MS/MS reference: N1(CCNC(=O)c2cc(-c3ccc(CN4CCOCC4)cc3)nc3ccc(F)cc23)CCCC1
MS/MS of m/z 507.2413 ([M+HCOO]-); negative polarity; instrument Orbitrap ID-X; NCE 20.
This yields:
44.9977; 10 | 321.1397; 5 | 461.2340; 100
